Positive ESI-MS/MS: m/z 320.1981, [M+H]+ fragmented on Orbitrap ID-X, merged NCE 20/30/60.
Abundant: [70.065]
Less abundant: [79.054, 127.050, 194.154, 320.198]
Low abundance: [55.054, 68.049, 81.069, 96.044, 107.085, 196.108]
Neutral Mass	319.1896
Formula	C17H25N3O3
Fragments	194.154 C12H20NO+, 127.050 C5H7N2O2+, 96.044 C5H6NO+, 79.054 C6H7+, 70.065 C4H8N+
Diagnostic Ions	70.065 = pyrrolinium (proline/pyrrolidine immonium)
Smiles	COc1nccnc1OC1CCN(C(=O)CCC2CCCC2)C1
